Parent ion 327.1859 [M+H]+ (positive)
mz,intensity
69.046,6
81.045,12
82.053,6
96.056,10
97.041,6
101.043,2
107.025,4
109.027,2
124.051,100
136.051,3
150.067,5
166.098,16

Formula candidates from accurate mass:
C12H27FN4O3S (-0.5 ppm), C13H31N2O3PS (-2.1 ppm), C15H26N4O2S (+3.0 ppm); 30 CHNOPSFCl formulas within 10 ppm
State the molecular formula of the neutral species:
C15H26N4O2S
Q: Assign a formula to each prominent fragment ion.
166.098 C8H12N3O+, 150.067 C7H8N3O+, 124.051 C5H6N3O+, 97.041 C4H5N2O+, 96.056 C4H6N3+, 82.053 C4H6N2+, 81.045 C4H5N2+, 69.046 C3H5N2+
Loss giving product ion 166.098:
C7H15NOS
Top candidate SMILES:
CC(C)c1nn(C)cc1NC(=O)N(CCO)C1CCSCC1
MS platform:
Bruker timsTOF Pro 2
CE:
60 eV
CCS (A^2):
186.7
